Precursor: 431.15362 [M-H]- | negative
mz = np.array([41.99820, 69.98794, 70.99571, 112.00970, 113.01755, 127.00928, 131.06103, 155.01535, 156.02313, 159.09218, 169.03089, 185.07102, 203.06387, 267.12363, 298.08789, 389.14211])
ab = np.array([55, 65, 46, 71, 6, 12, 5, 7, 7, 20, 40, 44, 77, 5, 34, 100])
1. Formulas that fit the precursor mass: C24H24N4O2S (-2.5 ppm), C14H19F3N10O3 (+3.5 ppm), C24H29FO2S2 (+3.7 ppm); 102 CHNOPSFCl formulas within 5 ppm
2. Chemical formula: C24H24N4O2S
3. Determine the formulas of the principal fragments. 389.14211 C22H21N4OS-, 203.06387 C11H11N2S-, 185.07102 C11H9N2O-, 159.09218 C10H11N2-, 113.01755 C4H5N2S-, 112.00970 C4H4N2S-, 41.99820 CNO-
4. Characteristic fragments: 41.99820 = cyanate
5. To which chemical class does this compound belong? Indoles
6. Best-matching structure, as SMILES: n1c(N(Cc2ccccc2)C(C)=O)sc(C(=O)NCCc2c[nH]c3ccccc23)c1C
7. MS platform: Orbitrap ID-X, MSn scans merged into one pseudo-MS2
8. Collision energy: NCE 15/20/40/60 merged
